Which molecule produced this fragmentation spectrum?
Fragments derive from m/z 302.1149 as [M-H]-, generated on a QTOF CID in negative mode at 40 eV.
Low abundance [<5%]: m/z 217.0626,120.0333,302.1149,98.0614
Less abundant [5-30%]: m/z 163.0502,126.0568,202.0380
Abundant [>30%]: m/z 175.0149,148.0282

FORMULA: C15H17N3O4
GROUPS: amide; lactam; benzene ring
SMILES: O=c1oc2cc(NC(=O)C3CC(=O)N(CC)C3)ccc2n1C
NAME: 1-ethyl-N-(3-methyl-2-oxo-2,3-dihydro-1,3-benzoxazol-6-yl)-5-oxopyrrolidine-3-carboxamide
